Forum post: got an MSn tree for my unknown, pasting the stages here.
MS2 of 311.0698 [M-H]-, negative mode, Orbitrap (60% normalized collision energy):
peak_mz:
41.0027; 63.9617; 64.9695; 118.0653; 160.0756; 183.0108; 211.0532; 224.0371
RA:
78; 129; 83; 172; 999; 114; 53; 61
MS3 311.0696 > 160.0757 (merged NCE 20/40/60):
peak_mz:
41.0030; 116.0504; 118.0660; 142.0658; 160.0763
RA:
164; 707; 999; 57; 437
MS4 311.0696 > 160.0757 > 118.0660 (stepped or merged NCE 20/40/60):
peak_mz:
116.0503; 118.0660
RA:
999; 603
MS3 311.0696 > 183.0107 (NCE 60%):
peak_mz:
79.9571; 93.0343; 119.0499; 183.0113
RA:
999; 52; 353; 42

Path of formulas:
C13H15N2O5S- -(C3H5NO4S)-> C10H10NO- -(C2H2O)-> C8H8N-
- Assigned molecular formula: C13H16N2O5S
- Propose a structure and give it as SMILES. CN(CC(=O)O)S(=O)(=O)c1ccc2c(c1)N(C(C)=O)CC2
